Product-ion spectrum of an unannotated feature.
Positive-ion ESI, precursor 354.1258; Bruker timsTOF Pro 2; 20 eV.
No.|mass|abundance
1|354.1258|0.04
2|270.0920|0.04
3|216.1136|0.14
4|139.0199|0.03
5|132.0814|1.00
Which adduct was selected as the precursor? [M+H]+
Calc. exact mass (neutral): 353.1176
Precursor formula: C19H17FN3O3+
What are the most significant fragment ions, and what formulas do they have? 270.0920 C16H13FNO2+; 216.1136 C12H14N3O+; 139.0199 C7H4FO2+
What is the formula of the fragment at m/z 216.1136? C12H14N3O+
What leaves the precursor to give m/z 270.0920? C3H4N2O
Based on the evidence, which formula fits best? C19H16FN3O3
What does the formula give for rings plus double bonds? 13
What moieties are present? amide, phenol, benzene ring, aryl fluoride
What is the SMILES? Cc1nnc(C2Cc3ccccc3CN2C(=O)c2c(O)cccc2F)o1
